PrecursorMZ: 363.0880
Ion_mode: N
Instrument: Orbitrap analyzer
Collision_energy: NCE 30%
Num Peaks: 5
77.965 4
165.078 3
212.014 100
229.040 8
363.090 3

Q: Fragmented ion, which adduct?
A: [M-H]-
Q: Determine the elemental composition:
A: C14H16N6O4S
Q: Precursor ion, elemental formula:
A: C14H15N6O4S-
Q: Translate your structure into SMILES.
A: O=c1[nH]c2ccc(S(=O)(=O)NCc3nc(C4CCCO4)n[nH]3)cc2[nH]1
